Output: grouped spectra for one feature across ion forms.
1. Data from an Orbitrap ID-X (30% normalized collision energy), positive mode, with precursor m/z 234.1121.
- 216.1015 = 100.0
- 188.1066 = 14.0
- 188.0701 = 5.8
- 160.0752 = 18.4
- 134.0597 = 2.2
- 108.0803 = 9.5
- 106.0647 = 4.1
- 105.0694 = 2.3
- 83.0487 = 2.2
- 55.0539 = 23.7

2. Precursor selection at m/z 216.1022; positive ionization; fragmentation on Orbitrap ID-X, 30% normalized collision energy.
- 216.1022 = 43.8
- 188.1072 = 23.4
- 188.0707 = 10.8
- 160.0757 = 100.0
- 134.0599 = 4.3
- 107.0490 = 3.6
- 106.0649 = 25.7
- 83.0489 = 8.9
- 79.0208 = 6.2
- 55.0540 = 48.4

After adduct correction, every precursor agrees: 233.1048 from 234.1121 as [M+H]+; 233.1055 from 216.1022 as [M+H-H2O]+.
Question: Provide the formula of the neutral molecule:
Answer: C13H15NO3
Question: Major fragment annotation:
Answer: from the [M+H]+ precursor, 216.1015 C13H14NO2+; 188.1066 C12H14NO+; 160.0752 C10H10NO+; 108.0803 C7H10N+; 55.0539 C4H7+
Question: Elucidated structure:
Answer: Cc1ccc(NC(=O)C2CCC2)cc1C(=O)O
